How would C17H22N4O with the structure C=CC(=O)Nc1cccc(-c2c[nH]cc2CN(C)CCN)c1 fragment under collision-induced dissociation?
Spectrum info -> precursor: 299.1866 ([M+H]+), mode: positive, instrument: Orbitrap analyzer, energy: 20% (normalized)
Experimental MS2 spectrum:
>30%: 58.0649,75.0914,225.1027 | <5%: 87.0915,299.1876
